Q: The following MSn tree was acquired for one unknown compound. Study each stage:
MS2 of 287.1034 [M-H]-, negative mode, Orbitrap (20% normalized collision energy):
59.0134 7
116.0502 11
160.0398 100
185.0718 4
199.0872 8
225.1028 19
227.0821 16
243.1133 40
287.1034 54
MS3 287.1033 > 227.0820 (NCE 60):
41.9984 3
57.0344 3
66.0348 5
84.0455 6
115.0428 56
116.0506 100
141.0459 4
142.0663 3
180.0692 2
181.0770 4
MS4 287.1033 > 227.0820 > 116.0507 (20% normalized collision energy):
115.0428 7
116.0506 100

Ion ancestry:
C15H15N2O4- -(C2H4O2)-> C13H11N2O2- -(C5H5NO2)-> C8H6N-
Formula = C15H16N2O4
Smiles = O=C(O)CC1CN(C(=O)c2cc3ccccc3[nH]2)CCO1
